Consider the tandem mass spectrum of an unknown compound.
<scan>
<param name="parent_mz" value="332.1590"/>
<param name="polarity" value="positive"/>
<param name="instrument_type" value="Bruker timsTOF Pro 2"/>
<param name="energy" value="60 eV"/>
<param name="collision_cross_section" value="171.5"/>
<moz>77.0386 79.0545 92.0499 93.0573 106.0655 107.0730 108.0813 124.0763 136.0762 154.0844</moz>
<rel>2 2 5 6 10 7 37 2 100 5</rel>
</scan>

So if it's [M+H]+, the molecule itself is 332.1590 - 1.0073 = 331.1517 Da.
Taking C15H20F3N3O2 from the 43 candidates at 10 ppm (+2.9 ppm error, RDBE 6).
So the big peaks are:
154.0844 C6H11F3N+, loss of C9H10N2O2
136.0762 C8H10NO+, loss of C7H11F3N2O
108.0813 C7H10N+, loss of C8H11F3N2O2
107.0730 C7H9N+, loss of C8H12F3N2O2
106.0655 C7H8N+, loss of C8H13F3N2O2
93.0573 C6H7N+, loss of C9H14F3N2O2
92.0499 C6H6N+, loss of C9H15F3N2O2
Matched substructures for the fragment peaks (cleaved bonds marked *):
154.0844 *N1CCCC(C(F)(F)F)C1
136.0762 *Cc1ccc(C)n(C)c1=O
Identification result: N-[(1,6-dimethyl-2-oxo-1,2-dihydropyridin-3-yl)methyl]-3-(trifluoromethyl)piperidine-1-carboxamide (C15H20F3N3O2) with SMILES O=C(NCc1ccc(C)n(C)c1=O)N1CCCC(C(F)(F)F)C1.
